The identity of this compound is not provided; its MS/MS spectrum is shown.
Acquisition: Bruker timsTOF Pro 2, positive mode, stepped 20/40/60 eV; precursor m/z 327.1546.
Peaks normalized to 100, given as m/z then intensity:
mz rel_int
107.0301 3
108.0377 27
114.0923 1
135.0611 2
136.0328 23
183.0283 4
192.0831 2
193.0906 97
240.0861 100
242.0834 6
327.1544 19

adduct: [M+H]+
formula: C16H23FN2O2S
smiles: CSCc1cc(C(=O)N(C)CCN2CCOCC2)ccc1F
